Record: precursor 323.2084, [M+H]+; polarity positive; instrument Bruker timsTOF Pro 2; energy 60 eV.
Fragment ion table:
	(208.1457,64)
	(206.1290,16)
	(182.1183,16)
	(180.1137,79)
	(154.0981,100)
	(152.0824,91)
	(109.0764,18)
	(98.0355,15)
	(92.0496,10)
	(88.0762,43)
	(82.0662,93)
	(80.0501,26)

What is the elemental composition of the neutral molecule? C16H26N4O3
Enter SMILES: CC(C)(C)c1nc(N2CCC(C(=O)N3CCOCC3)CC2)no1
